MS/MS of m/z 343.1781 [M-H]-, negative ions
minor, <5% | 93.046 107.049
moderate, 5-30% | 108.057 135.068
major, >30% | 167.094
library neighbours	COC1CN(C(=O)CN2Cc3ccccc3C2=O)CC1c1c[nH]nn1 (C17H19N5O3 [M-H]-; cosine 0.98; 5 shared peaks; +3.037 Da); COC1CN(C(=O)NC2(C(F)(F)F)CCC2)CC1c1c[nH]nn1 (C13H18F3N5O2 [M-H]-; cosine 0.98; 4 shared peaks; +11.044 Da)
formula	C18H24N4O3
smiles	O(CCC)c1cccc(CC(=O)N2CC(OC)C(c3c[nH]nn3)C2)c1
instrument	Bruker timsTOF Pro 2
collision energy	40 eV
ccs	192.5
